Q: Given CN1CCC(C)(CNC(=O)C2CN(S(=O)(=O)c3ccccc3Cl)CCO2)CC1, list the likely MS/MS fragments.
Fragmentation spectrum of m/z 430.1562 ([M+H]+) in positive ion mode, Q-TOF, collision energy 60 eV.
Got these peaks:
199.1450:43[C10H19N2O2+] 197.1659:4[C11H21N2O+] 169.1340:5[C9H17N2O+] 158.9668:4[C6H4ClOS+] 126.1282:100[C8H16N+] 124.1125:24[C8H14N+] 112.1121:3[C7H14N+] 111.0000:7[C6H4Cl+] 110.0969:9[C7H12N+] 98.0969:10[C6H12N+] 96.0811:4[C6H10N+] 84.0448:13[C4H6NO+]
Ion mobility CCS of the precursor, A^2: 190.1
